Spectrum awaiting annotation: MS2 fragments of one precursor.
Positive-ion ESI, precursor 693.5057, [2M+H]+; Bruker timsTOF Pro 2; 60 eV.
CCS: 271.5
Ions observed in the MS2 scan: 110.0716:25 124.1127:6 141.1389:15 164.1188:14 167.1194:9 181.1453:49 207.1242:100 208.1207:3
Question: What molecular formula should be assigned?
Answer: C18H30N6O
Question: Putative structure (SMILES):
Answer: CC(C)C(NC(=O)NC1CCN(C2CC2)CC1)c1nnc2n1CCC2
